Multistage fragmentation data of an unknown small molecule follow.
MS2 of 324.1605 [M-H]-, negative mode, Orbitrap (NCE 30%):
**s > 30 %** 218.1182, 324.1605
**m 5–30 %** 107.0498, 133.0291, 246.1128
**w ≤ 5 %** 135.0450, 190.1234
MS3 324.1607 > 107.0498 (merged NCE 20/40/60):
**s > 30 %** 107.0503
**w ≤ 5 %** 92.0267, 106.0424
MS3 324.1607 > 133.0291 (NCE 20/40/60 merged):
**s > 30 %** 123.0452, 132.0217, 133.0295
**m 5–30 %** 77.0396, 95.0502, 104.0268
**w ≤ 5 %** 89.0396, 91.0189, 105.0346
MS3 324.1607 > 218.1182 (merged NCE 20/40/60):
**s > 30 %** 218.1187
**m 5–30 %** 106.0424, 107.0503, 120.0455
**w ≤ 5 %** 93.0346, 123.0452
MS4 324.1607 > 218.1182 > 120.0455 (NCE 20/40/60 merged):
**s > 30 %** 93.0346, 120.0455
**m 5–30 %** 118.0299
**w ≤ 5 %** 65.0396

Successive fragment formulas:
C20H22NO3- -(C13H15NO2)-> C7H7O-
C20H22NO3- -(C12H17NO)-> C8H5O2-
C20H22NO3- -(C7H6O)-> C13H16NO2- -(C6H10O)-> C7H6NO-
Q: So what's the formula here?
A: C20H23NO3
Q: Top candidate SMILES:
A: O=C(Cc1ccc(O)cc1)N1CCCC1CC(O)c1ccccc1
